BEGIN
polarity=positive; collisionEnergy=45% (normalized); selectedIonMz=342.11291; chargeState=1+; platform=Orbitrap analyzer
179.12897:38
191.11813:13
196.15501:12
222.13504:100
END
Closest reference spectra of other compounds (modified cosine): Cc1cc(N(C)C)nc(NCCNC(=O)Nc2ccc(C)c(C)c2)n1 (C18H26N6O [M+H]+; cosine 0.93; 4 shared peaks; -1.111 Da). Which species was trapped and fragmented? [M+Na]+. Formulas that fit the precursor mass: C17H21NO3S (-1.6 ppm), C12H21F4NO2S (+2.4 ppm), C10H21N7OS2 (-3.8 ppm), C8H20F2N5O4P (+5.0 ppm); 21 CHNOPSFCl formulas within 5 ppm. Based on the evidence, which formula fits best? C17H21NO3S. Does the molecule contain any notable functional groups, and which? amide, alcohol, furan, thiophene. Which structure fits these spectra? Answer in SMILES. CC(O)c1ccc(C2(CNC(=O)c3ccco3)CCCC2)s1.
